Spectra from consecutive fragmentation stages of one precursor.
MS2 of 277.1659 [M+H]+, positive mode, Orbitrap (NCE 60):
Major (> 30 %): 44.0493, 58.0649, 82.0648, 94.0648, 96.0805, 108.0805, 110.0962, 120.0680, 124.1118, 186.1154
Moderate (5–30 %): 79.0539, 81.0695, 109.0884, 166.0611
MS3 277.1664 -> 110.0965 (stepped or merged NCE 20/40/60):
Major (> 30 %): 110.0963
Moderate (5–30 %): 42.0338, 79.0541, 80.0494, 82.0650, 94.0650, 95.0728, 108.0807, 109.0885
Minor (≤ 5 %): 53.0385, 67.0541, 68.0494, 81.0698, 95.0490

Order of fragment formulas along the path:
C14H21N4O2+ -(C7H9N3O2)-> C7H12N+
1. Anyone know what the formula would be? C14H20N4O2
2. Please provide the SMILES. Cc1nc(N2CC3CCN(C)CC3C2)ccc1[N+](=O)[O-]
